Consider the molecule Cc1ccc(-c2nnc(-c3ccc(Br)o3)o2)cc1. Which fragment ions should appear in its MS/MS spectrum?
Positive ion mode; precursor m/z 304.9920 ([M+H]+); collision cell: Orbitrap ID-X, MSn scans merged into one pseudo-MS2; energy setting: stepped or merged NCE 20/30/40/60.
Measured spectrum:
304.992:999 226.074:766 119.049:397 233.991:377 91.054:201 118.065:190 261.986:162 141.070:157
